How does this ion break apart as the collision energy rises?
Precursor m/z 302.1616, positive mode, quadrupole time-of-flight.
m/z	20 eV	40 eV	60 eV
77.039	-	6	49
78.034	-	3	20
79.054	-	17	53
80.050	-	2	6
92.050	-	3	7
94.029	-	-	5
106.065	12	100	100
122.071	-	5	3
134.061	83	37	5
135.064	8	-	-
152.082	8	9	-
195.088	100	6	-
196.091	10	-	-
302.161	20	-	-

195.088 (C8H11N4O2+) dominates at low energy and 106.065 (C7H8N+) at high energy.
1. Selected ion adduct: [M+H]+
2. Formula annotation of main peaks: 195.088 C8H11N4O2+; 134.061 C8H8NO+; 106.065 C7H8N+; 78.034 C5H4N+; 77.039 C6H5+
3. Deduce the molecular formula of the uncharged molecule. C15H19N5O2
4. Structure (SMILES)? O=C(NCC1CCOC1c1ncn[nH]1)c1cccn1C1CC1
